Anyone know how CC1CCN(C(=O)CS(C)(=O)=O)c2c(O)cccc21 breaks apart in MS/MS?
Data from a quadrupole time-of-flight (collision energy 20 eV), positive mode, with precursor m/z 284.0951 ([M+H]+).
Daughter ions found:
284.095 [100] (C13H18NO4S+)
164.108 [81] (C10H14NO+)
205.111 [49] (C12H15NO2+)
187.099 [40] (C12H13NO+)
266.087 [34] (C13H16NO3S+)
242.047 [22]
163.101 [20]
146.097 [5] (C10H12N+)
120.997 [4] (C3H5O3S+)
78.984 [2] (CH3O2S+)
Ion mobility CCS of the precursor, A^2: 158.7
